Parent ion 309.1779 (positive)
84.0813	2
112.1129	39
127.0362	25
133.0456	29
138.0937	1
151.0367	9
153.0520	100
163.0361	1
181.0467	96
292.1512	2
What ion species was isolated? [M+H]+
Empirical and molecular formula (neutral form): C17H22F2N2O
Product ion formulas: 181.0467 C10H7F2O+, 153.0520 C9H7F2+, 112.1129 C7H14N+
Resolved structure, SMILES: C1(C(=O)N2CCCC(C(C)N)C2)CC1c1cc(F)ccc1F
Instrument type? Bruker timsTOF Pro 2
Energy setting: 40 eV
CCS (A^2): 174.4
